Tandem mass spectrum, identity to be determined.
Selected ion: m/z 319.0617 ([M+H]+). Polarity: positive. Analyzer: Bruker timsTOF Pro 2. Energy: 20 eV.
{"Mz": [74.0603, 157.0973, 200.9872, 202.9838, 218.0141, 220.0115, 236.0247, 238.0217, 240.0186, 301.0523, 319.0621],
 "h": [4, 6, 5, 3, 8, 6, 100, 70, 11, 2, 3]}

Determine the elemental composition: C13H16Cl2N2O3. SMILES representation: C=CCNC(=O)NCC(O)COc1cccc(Cl)c1Cl.
